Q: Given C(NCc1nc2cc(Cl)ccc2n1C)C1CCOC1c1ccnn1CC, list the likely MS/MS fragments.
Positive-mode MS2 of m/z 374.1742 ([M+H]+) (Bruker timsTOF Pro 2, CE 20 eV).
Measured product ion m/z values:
167.0376: 2.9 "C8H8ClN2+"
167.1183: 10.8 "C9H15N2O+"
179.0378: 11.6 "C9H8ClN2+"
179.1188: 2.7
208.0643: 100.0 "C10H11ClN3+"
374.1751: 24.1 "C19H25ClN5O+"
